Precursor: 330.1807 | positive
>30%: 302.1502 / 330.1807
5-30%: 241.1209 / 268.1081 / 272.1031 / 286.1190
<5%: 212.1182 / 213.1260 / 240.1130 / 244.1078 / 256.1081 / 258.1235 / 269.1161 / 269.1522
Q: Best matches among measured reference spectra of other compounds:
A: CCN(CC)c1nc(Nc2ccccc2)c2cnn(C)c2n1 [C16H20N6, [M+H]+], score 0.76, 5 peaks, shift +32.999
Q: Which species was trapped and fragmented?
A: [M+H]+
Q: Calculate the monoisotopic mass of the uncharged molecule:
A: 329.1739
Q: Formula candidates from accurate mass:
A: C16H25F2N3S (-0.9 ppm), C18H23N3O3 (-1.6 ppm), C9H25FN7O3P (-1.9 ppm), C11H29ClN5O2P (-4.0 ppm); 17 CHNOPSFCl formulas within 5 ppm
Q: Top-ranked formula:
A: C18H23N3O3
Q: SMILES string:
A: COc1cc(Nc2cc(C3CCC3)nc(C)n2)cc(OC)c1OC
Q: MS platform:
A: Orbitrap ID-X
Q: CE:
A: stepped or merged NCE 20/45/60
